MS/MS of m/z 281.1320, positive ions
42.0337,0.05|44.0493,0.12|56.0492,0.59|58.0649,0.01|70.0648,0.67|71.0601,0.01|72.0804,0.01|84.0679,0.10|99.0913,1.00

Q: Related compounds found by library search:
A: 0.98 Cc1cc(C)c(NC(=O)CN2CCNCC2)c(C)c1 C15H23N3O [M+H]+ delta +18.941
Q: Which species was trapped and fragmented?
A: [M+H]+
Q: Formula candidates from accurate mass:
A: C12H14F2N6 (-0.3 ppm), C14H17F5 (-1.1 ppm), C22H16 (-1.7 ppm); 11 CHNOPSFCl formulas within 5 ppm
Q: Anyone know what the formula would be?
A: C12H14F2N6
Q: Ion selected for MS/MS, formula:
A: C12H15F2N6+
Q: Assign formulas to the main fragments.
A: 99.0913 C5H11N2+; 84.0679 C4H8N2+; 70.0648 C4H8N+; 56.0492 C3H6N+; 44.0493 C2H6N+
Q: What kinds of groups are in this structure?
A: secondary amine; tertiary amine; benzene ring; piperazine; aryl fluoride
Q: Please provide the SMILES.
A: Fc1ccc(-n2nnnc2CN2CCNCC2)cc1F
Q: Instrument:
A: Orbitrap ID-X
Q: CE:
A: 60% (normalized)
